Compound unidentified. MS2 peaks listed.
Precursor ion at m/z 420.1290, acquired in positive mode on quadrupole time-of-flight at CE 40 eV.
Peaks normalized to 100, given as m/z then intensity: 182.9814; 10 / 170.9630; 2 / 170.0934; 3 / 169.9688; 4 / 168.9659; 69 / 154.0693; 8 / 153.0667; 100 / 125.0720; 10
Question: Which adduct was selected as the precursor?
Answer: [M+H]+
Question: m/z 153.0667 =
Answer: C7H9N2O2+
Question: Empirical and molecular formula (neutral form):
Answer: C20H26BrN3O2
Question: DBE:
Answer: 9
Question: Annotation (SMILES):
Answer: Cc1noc(CCCC(=O)NC2(Cc3ccc(Br)cc3)CCCCC2)n1
